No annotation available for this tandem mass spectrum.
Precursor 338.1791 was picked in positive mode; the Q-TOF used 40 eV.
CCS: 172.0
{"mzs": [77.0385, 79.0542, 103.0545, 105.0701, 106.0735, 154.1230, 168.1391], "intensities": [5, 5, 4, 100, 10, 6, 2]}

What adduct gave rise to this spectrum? [M+H]+. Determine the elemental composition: C18H27NO3S. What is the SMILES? Cc1ccccc1CS(=O)(=O)C(C)C(=O)N1CC(C)CC(C)C1.
